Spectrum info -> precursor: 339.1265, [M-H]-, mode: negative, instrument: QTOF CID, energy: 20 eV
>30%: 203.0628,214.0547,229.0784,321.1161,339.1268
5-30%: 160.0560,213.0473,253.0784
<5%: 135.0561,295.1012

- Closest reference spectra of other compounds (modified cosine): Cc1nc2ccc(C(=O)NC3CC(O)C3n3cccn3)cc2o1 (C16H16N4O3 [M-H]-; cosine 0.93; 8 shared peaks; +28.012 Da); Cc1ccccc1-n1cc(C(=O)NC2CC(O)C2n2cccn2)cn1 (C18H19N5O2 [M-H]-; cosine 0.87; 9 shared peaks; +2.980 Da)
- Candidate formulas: C18H17FN4O2 (+0.7 ppm), C14H22F2O7 (+1.2 ppm), C16H22FN2O3P (-4.2 ppm); 60 CHNOPSFCl formulas within 10 ppm
- Composition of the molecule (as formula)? C18H17FN4O2
- Structure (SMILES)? Cc1nc2cc(F)ccc2cc1C(=O)NC1CC(O)C1n1cccn1
